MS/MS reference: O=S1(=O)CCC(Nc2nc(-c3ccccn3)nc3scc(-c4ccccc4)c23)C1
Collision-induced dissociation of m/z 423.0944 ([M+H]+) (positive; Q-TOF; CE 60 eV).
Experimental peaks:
FAINT: 140.050 / 168.070 / 200.049 / 201.049 / 244.087 / 261.048 [C16H9N2S+] / 303.070 [C17H11N4S+] / 333.100
MODERATE: 78.034 [C5H4N+] / 105.045 / 119.016 [C4H7O2S+] / 184.022 / 225.049 / 252.059 [C14H10N3S+] / 290.059 / 304.089 / 305.086 [C17H13N4S+] / 329.086 [C19H13N4S+]
INTENSE: 288.059 [C17H10N3S+] / 331.101 [C19H15N4S+]
CCS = 195.2
